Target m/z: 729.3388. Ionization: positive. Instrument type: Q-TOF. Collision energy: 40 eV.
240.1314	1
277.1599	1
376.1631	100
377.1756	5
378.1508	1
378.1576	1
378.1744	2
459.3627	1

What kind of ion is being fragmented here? [2M+Na]+. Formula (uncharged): C20H23N3O3. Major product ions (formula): 376.1631 C20H23N3NaO3+. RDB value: 11. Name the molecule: N-{5-[2-(oxan-4-yl)propanamido]pyridin-2-yl}benzamide. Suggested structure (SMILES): CC(C(=O)Nc1ccc(NC(=O)c2ccccc2)nc1)C1CCOCC1.
